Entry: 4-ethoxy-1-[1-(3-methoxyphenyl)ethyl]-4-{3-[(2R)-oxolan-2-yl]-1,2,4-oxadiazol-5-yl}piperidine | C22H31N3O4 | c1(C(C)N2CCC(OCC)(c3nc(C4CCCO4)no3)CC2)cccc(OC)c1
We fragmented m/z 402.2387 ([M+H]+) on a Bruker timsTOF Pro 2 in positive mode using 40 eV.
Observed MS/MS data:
(222.124 | 7) = C11H16N3O2+|(135.081 | 100) = C9H11O+|(128.107 | 4) = C7H14NO+|(120.057 | 4)|(110.060 | 6)
(105.070 | 18) = C8H9+|(103.054 | 3) = C8H7+|(99.080 | 5) = C6H11O+|(79.054 | 3) = C6H7+|(71.049 | 8) = C4H7O+
